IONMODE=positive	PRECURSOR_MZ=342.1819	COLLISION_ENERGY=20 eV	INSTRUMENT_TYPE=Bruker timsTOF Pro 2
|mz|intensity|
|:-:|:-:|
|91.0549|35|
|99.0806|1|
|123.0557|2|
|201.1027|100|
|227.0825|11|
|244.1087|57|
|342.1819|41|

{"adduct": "[M+H]+", "formula": "C19H23N3O3", "fragments": "244.1087 C13H14N3O2+, 227.0825 C13H11N2O2+, 201.1027 C12H13N2O+, 91.0549 C7H7+", "name": "1-[2-(benzyloxy)pyridin-4-yl]-3-(4-methyloxan-4-yl)urea", "smiles": "CC1(NC(=O)Nc2ccnc(OCc3ccccc3)c2)CCOCC1"}
